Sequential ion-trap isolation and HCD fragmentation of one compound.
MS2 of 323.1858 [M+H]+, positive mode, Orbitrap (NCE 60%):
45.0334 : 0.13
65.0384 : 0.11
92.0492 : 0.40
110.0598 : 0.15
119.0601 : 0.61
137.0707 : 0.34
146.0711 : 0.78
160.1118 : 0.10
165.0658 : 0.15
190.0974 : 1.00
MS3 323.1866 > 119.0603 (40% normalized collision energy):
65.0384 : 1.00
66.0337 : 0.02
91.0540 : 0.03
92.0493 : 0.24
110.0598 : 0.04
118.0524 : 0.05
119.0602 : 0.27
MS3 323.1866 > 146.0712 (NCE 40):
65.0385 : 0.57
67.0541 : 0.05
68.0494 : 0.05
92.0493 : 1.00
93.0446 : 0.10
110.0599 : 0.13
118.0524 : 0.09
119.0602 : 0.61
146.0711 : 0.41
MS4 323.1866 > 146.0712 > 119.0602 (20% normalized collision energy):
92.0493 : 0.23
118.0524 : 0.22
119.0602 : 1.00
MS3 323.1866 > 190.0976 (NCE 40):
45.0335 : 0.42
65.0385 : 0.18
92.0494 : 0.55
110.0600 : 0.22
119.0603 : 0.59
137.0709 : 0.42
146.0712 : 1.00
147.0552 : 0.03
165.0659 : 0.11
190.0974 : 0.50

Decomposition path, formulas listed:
C19H23N4O+ -(C12H16N2O)-> C7H7N2+
C19H23N4O+ -(C11H15NO)-> C8H8N3+ -(CHN)-> C7H7N2+
C19H23N4O+ -(C9H11N)-> C10H12N3O+
formula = C19H22N4O
smiles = O=C(NCCN1CCc2ccccc2C1)c1cc(C2CC2)ncn1
